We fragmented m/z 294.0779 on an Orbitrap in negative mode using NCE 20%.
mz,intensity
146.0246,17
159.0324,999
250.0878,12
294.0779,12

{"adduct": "[M-H]-", "formula": "C17H13NO4", "groups": "carboxylic acid; imide; benzene ring", "smiles": "c1ccc2c(c1)C(=O)N(C(Cc1ccccc1)C(=O)O)C2=O"}
